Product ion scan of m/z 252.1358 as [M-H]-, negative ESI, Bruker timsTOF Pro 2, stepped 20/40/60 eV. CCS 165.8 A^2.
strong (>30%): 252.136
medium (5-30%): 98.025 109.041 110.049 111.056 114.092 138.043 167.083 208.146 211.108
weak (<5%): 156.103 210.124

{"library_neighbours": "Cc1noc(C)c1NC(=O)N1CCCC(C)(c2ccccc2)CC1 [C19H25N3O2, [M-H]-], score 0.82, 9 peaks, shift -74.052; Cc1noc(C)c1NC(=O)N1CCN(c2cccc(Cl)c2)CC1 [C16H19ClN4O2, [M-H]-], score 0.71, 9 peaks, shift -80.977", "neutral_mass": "253.1426", "formula": "C12H19N3O3", "fragments": "208.146 C11H18N3O-; 114.092 C6H12NO-; 111.056 C5H7N2O-; 110.049 C5H6N2O-; 98.025 C4H4NO2-", "smiles": "Cc1noc(C)c1NC(=O)N1CC(C)OC(C)C1"}
